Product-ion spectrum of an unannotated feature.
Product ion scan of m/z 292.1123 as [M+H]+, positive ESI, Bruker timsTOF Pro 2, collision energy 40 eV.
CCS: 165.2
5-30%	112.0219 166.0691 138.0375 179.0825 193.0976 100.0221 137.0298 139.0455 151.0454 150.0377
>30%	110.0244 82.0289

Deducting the [M+H]+ adduct from the precursor gives 292.1123 - 1.0073 = 291.1050 Da.
The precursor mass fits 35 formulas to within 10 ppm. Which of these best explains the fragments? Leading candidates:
C11H18FN3O3S -0.9 ppm, 100%
C12H22NO3PS -2.7 ppm, 89%
C14H17N3O2S +3.0 ppm, 100%
Result: C14H17N3O2S (+3.0 ppm, RDBE 8). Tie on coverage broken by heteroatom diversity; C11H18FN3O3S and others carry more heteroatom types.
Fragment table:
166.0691 C9H12NS+, loss of C5H6N2O2
138.0375 C7H8NS+, loss of C7H10N2O2
112.0219 C5H6NS+, loss of C9H12N2O2
110.0244 C5H4NO2+, loss of C9H14N2S
82.0289 C4H4NO+, loss of C10H14N2OS
Rough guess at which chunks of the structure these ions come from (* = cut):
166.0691 *CCCCC(*)c1nc(C)cs1
138.0375 *CCC(*)c1nc(C)cs1
112.0219 *C(*)c1nc(C)cs1
110.0244 *C(=O)c1cc(C)no1
It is 1-(3-methyl-1,2-oxazole-5-carbonyl)-2-(4-methyl-1,3-thiazol-2-yl)piperidine, C14H17N3O2S; SMILES string Cc1cc(C(=O)N2CCCCC2c2nc(C)cs2)on1.
